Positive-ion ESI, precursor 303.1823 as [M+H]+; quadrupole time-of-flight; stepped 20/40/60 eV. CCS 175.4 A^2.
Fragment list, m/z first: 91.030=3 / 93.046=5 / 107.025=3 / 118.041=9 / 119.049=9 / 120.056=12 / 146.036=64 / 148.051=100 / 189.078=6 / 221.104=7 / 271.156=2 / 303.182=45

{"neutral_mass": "302.1743", "precursor_ion": "C16H23N4O2+", "fragments": "221.104 C10H13N4O2+; 189.078 C9H9N4O+; 148.051 C7H6N3O+; 146.036 C7H4N3O+; 120.056 C6H6N3+; 119.049 C8H7O+; 118.041 C6H4N3+", "formula": "C16H22N4O2", "smiles": "COCCN(C(=O)c1cnn2ccncc12)C1CCC(C)C1", "name": "N-(2-methoxyethyl)-N-(3-methylcyclopentyl)pyrazolo[1,5-a]pyrazine-3-carboxamide"}
